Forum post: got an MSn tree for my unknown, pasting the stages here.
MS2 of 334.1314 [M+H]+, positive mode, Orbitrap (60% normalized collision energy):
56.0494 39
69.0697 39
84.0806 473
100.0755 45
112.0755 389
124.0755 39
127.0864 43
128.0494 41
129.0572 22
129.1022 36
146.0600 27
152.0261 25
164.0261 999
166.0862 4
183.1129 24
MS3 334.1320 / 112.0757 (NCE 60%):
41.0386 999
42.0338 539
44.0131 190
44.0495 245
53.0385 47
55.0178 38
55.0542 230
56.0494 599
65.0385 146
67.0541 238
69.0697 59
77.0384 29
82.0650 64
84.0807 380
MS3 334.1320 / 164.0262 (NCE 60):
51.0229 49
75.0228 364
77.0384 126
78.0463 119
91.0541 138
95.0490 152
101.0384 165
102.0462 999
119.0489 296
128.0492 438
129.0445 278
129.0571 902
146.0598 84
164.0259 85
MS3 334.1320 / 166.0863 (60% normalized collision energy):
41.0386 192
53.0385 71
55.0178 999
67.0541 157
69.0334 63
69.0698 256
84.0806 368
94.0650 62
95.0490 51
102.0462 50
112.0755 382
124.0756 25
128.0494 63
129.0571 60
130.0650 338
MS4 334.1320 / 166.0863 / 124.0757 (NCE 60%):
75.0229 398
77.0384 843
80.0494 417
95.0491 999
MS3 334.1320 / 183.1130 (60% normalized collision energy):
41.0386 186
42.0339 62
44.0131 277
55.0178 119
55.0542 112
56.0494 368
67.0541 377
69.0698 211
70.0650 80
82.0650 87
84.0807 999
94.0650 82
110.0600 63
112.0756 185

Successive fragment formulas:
C17H21ClN3O2+, minus C11H11ClN2O gives C6H10NO+
C17H21ClN3O2+, minus C8H14N2O2 gives C9H7ClN+
C17H21ClN3O2+, minus C8H9ClN2 gives C9H12NO2+, minus C2H2O gives C7H10NO+
C17H21ClN3O2+, minus C8H6ClN gives C9H15N2O2+
1. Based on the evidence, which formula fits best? C17H20ClN3O2
2. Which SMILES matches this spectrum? NC(=O)C1CCCN(C(=O)CCn2ccc3cc(Cl)ccc32)C1
